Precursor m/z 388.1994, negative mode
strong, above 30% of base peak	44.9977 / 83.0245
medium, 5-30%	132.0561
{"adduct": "[M+HCOO]-", "neutral_mass": "343.2008", "formula": "C18H25N5O2", "smiles": "Cc1nc(-c2cccc(NC(=O)NCCC3CCN(C)CC3)c2)no1", "instrument": "Orbitrap ID-X", "collision_energy": "60% (normalized)"}
